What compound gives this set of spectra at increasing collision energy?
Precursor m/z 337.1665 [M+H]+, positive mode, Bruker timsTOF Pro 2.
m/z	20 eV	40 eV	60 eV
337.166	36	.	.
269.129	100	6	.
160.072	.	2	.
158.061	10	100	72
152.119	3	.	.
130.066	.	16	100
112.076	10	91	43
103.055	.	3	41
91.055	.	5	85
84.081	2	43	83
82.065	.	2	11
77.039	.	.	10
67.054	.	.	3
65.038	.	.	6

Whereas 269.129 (C16H17N2O2+) is the most intense fragment under gentle conditions, 130.066 (C9H8N+) prevails under harsh ones.
{"fragments": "269.129 C16H17N2O2+, 158.061 C10H8NO+, 130.066 C9H8N+, 112.076 C6H10NO+, 91.055 C7H7+, 84.081 C5H10N+, 82.065 C5H8N+, 77.039 C6H5+", "formula": "C19H20N4O2", "smiles": "c1(-c2ccc(C)cc2)cc(C(=O)N2CCCC2Cn2cccn2)on1"}
